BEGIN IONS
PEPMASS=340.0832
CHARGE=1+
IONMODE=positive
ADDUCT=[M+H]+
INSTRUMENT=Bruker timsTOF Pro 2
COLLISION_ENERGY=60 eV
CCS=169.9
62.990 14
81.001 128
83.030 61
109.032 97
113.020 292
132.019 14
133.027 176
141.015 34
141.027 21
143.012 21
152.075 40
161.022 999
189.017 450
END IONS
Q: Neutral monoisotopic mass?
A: 339.0752
Q: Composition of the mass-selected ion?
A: C13H17F3NO4S+
Q: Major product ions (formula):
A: 161.022 C7H4F3O+, 133.027 C6H4F3+, 113.020 C6H3F2+, 109.032 C3H9O2S+, 81.001 CH5O2S+
Q: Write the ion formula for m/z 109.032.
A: C3H9O2S+
Q: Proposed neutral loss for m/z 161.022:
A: C6H13NO3S
Q: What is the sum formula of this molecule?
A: C13H16F3NO4S
Q: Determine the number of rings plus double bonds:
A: 5
Q: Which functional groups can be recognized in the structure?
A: amide; sulfone; phenol; benzene ring; trifluoromethyl
Q: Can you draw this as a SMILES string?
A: Oc1cc(C(F)(F)F)ccc1C(=O)N(C)CCS(=O)(=O)CC
